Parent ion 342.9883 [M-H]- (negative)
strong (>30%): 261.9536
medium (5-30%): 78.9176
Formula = C11H13BrN4O2S
Smiles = Cc1cccc(S(=O)(=O)N(C)Cc2nnc[nH]2)c1Br
Instrument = Bruker timsTOF Pro 2
Collision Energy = 20 eV
Ccs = 178.6
